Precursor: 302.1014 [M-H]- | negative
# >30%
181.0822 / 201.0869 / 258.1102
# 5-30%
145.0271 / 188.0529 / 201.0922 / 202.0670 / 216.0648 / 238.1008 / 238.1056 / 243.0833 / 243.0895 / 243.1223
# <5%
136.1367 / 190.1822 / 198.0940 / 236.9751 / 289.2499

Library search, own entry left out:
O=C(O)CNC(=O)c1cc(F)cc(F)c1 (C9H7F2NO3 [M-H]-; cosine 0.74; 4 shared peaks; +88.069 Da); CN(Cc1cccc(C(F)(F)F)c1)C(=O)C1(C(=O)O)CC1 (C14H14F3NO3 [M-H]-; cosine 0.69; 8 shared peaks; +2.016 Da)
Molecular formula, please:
C14H16F3NO3
Which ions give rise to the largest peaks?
258.1102 C13H15F3NO-, 243.0895 C14H13NO3-, 201.0922 C13H13O2-
Enter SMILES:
C(=O)(N(C)Cc1cccc(C(F)(F)F)c1)C(C)(C)C(=O)O
So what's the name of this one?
2,2-dimethyl-2-[methyl({[3-(trifluoromethyl)phenyl]methyl})carbamoyl]acetic acid
Instrument:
Bruker timsTOF Pro 2
Collision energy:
20/40/60 eV combined
CCS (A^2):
255.0
